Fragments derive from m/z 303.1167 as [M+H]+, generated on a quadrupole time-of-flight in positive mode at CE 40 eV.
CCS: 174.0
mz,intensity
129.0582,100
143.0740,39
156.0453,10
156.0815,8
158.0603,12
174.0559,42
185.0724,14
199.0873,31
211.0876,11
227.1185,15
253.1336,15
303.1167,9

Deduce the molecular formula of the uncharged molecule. C16H18N2O2S
Translate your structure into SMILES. CC1(C)CN(C(=O)c2ccc3ncccc3c2)CCS1=O
Structure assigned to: 2,2-dimethyl-4-(quinoline-6-carbonyl)-1lambda4-thiomorpholin-1-one
